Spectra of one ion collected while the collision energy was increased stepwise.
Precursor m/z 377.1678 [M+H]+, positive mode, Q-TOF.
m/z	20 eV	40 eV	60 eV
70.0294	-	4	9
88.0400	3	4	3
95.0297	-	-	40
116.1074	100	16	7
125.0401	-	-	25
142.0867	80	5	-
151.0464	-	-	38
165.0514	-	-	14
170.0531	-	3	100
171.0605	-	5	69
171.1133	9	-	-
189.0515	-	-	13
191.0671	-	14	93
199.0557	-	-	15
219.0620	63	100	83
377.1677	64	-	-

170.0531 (C12H7F+) becomes the base peak at high energy, while 116.1074 (C6H14NO+) holds that role at low energy.
Q: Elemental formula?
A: C20H22F2N2O3
Q: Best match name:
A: 3-ethyl-N-{[3-fluoro-4-(2-fluorophenoxy)phenyl]methyl}morpholine-4-carboxamide
Q: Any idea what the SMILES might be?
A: CCC1COCCN1C(=O)NCc1ccc(Oc2ccccc2F)c(F)c1
